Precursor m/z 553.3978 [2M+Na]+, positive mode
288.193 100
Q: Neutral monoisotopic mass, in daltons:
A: 265.2042
Q: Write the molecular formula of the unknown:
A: C16H27NO2
Q: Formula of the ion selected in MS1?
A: C32H54N2NaO4+
Q: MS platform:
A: Bruker timsTOF Pro 2
Q: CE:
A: 40 eV
Q: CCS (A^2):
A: 254.8
